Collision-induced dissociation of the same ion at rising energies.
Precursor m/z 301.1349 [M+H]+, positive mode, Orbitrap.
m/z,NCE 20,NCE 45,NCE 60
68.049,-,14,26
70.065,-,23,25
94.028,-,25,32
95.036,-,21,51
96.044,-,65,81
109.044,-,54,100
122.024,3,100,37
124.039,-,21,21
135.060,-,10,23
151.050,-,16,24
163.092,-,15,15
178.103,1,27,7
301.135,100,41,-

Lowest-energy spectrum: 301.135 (C17H18FN2O2+) on top. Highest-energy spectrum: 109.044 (C7H6F+) on top.
fragments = 178.103 C11H13FN+; 163.092 C11H12F+; 151.050 C7H7N2O2+; 135.060 C9H8F+; 124.039 C6H6NO2+; 122.024 C6H4NO2+; 109.044 C7H6F+; 96.044 C5H6NO+
formula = C17H17FN2O2
smiles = O=C(c1cc[nH]c(=O)c1)N1CCC(Cc2ccc(F)cc2)C1
